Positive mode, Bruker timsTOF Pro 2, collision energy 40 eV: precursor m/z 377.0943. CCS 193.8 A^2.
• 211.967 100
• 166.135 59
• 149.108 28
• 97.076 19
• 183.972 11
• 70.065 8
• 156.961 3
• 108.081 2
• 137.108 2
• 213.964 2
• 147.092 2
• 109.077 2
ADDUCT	[M+H]+
CANDIDATE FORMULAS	C18H18Cl2N4O (+3.3 ppm), C11H12ClF3N10 (-4.5 ppm), C18H15ClF2N4O (-8.6 ppm), C19H12F4N2O2 (+9.4 ppm); 164 CHNOPSFCl formulas within 10 ppm
FORMULA	C18H18Cl2N4O
FRAGMENTS	211.967 C9H4Cl2NO+, 166.135 C9H16N3+, 149.108 C9H13N2+
SMILES	c1cc(Cl)cc2c(Cl)c(C(=O)N3CCCC3c3cn(C)nc3C)[nH]c12
